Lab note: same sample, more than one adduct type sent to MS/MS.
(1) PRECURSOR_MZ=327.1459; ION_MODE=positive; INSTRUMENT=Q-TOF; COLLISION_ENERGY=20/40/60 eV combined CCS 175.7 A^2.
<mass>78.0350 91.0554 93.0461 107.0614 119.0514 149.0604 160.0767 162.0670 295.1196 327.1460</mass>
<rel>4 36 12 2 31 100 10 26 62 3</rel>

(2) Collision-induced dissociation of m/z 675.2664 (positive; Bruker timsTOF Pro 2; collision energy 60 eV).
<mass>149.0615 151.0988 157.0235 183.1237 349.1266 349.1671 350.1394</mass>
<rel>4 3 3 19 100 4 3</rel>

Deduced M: 326.1386 from 327.1459 as [M+H]+, 326.1386 from 675.2664 as [2M+Na]+.
Q: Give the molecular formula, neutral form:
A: C17H18N4O3
Q: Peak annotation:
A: from the [2M+Na]+ precursor, 349.1266 C17H18N4NaO3+, 151.0988 C7H11N4+, 149.0615 C9H9O2+
Q: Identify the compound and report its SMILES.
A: COCc1ccccc1C(=O)NCCn1nc2ccccn2c1=O
